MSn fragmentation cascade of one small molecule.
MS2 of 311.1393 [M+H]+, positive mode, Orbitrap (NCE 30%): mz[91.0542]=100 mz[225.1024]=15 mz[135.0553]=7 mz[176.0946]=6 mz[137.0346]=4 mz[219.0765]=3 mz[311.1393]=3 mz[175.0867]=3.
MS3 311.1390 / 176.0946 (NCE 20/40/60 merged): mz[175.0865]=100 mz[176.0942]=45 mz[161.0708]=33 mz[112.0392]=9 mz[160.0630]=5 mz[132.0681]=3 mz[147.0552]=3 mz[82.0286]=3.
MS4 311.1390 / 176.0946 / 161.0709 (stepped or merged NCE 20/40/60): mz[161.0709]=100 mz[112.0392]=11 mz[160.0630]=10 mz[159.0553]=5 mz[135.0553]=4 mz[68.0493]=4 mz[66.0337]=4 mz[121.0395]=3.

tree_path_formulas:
C18H19N2O3+, minus C8H7O2 gives C10H12N2O+, minus CH3 gives C9H9N2O+
1. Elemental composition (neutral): C18H18N2O3
2. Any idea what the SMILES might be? Cc1nc2c(OCc3ccccc3)cccn2c(=O)c1CCO
